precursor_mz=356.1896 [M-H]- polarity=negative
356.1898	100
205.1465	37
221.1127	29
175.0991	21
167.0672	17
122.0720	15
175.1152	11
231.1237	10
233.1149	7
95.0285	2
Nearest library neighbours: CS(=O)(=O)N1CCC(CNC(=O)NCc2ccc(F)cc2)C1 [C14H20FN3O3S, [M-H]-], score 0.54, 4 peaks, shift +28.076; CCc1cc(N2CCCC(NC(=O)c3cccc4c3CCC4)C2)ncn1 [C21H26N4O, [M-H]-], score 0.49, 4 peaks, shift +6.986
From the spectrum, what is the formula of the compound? C19H24FN5O
Best-matching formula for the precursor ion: C19H23FN5O-
Assign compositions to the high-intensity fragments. 231.1237 C12H15N4O-, 175.0991 C9H11N4-, 122.0720 C6H8N3-
Structure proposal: Cc1cc(N2CCC(NC(=O)NCc3ccc(F)cc3)CC2)nc(C)n1
MS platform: Bruker timsTOF Pro 2
Energy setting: 20/40 eV combined
CCS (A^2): 198.8
